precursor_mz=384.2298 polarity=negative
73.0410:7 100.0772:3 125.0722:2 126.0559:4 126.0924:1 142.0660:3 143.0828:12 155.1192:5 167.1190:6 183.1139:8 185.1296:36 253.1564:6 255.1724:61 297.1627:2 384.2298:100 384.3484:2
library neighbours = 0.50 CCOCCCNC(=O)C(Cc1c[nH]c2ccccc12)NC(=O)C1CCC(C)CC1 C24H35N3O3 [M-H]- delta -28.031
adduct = [M-H]-
candidate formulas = C22H31N3O3 (+1.4 ppm), C22H34ClF2N (+6.0 ppm), C12H35N9OS2 (-9.1 ppm); 44 CHNOPSFCl formulas within 10 ppm
formula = C22H31N3O3
precursor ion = C22H30N3O3-
smiles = CC(C)C(=O)NC(Cc1c[nH]c2ccccc12)C(=O)NC1CCCC1CCO
instrument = Bruker timsTOF Pro 2
collision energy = stepped 20/40/60 eV
ccs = 196.5
